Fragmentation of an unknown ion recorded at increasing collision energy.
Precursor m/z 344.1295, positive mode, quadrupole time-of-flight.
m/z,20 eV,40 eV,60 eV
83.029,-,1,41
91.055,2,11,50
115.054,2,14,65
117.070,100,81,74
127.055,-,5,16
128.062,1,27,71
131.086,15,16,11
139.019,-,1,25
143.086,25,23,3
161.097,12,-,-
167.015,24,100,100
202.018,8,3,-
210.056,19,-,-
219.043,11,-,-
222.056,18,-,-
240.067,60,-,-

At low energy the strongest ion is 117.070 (C9H9+), but at high energy 167.015 (C8H4FO3+) outgrows it.
- Anyone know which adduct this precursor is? [M+H]+
- Give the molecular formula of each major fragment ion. 240.067 C11H11FNO4+, 222.056 C11H9FNO3+, 210.056 C10H9FNO3+, 167.015 C8H4FO3+, 143.086 C11H11+, 139.019 C7H4FO2+, 131.086 C10H11+, 128.062 C10H8+
- What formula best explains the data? C19H18FNO4
- Output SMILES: c1c(C(=O)O)ccc(C(=O)NC2CCOC(c3ccccc3)C2)c1F
